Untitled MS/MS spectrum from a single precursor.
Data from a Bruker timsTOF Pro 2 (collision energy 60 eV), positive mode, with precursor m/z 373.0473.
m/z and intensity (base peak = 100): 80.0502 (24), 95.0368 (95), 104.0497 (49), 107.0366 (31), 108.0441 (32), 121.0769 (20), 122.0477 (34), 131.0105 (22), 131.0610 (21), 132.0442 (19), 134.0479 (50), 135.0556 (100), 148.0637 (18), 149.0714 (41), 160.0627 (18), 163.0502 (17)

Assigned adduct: [M+H]+. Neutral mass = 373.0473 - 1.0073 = 372.0400 Da.
Elemental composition C15H11F3N2O4S (+2.3 ppm, RDBE 10), picked from 196 formulas within 10 ppm.
Breaking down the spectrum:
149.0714 C8H9N2O+, loss of C7H3F3O3S
135.0556 C7H7N2O+, loss of C8H5F3O3S
134.0479 C7H6N2O+, loss of C8H6F3O3S
132.0442 C8H6NO+, loss of C7H6F3NO3S
131.0105 C6H2F3+, loss of C9H10N2O4S
122.0477 C6H6N2O+, loss of C9H6F3O3S
108.0441 C6H6NO+, loss of C9H6F3NO3S
107.0366 C6H5NO+, loss of C9H7F3NO3S
104.0497 C7H6N+, loss of C8H6F3NO4S
Which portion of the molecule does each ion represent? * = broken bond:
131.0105 *c1ccc(F)c(F)c1F
Annotation: CC1Oc2ccc(NS(=O)(=O)c3ccc(F)c(F)c3F)cc2NC1=O, C15H11F3N2O4S
